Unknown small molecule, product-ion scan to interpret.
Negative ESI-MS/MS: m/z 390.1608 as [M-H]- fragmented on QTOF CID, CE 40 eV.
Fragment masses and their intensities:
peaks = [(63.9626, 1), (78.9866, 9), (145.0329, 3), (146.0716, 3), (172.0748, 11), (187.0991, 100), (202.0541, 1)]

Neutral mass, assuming [M-H]-: 390.1608 + 1.0073 = 391.1681 Da.
100 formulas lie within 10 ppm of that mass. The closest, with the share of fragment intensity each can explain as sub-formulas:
C18H25N5O3S +0.7 ppm, 100%
C15H26FN5O4S -2.2 ppm, 100%
C12H26N9O2PS +3.3 ppm, 100%
Parsimony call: C18H25N5O3S (+0.7 ppm, RDBE 9) beats C15H26FN5O4S, which covers the fragments equally but needs more heteroatom kinds.
Fragment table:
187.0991 C10H11N4-, loss of C8H13NO3S
78.9866 CH3O2S-, loss of C17H21N5O
Annotation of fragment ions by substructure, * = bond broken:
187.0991 *Nc1ccc(-n2nc(C)cc2C)nc1
78.9866 *S(C)(=O)=O
Result: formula C18H25N5O3S, SMILES Cc1cc(C)n(-c2ccc(NC(=O)N3CCCCC3CS(C)(=O)=O)cn2)n1
